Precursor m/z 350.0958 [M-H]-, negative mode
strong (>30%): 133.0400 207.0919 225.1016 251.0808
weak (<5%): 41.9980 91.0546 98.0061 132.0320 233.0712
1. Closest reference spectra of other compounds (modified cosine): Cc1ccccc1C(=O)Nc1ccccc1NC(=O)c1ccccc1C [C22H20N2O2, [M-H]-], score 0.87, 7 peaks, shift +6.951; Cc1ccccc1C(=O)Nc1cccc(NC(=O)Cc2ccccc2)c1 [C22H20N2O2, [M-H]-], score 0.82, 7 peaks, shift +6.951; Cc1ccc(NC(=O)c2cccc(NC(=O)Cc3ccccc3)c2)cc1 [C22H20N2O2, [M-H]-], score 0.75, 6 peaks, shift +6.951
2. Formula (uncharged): C19H17N3O2S
3. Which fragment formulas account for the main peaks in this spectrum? 251.0808 C15H11N2O2-, 225.1016 C14H13N2O-, 133.0400 C7H5N2O-
4. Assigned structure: N(C(=O)Nc1cccs1)c1ccccc1NC(=O)c1ccccc1C
5. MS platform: Orbitrap ID-X
6. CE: merged NCE 15/20/60
